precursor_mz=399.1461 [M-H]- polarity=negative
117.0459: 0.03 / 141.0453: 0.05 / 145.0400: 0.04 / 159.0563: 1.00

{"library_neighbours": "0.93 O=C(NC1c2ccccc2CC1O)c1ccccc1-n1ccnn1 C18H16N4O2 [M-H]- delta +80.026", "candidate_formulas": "C23H20N4O3 (-0.4 ppm), C14H28N2O9S (+4.6 ppm), C11H26ClN8O4P (+7.6 ppm), C10H22ClFN10O4 (+8.9 ppm); 136 CHNOPSFCl formulas within 10 ppm", "formula": "C23H20N4O3", "fragments": "159.0563 C9H7N2O-; 145.0400 C8H5N2O-; 141.0453 C9H5N2-; 117.0459 C7H5N2-", "rdbe": "16", "smiles": "c1(CN(Cc2nc3ccccc3c(=O)[nH]2)C(=O)c2ccn(C)c(=O)c2)ccccc1", "instrument": "Bruker timsTOF Pro 2", "collision_energy": "60 eV", "ccs": "201.2"}
